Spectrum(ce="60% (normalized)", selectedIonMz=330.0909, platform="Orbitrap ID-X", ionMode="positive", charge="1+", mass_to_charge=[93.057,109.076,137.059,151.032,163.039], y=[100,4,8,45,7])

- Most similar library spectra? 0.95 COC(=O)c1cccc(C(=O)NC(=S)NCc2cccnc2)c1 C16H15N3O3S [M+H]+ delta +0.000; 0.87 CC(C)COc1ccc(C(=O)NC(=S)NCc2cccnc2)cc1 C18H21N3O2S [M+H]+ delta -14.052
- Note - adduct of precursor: [M+H]+
- Which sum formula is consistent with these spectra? C16H15N3O3S
- Ring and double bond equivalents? 11
- Annotated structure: O=C(NC(=S)NCc1cccnc1)c1ccc2c(c1)OCCO2
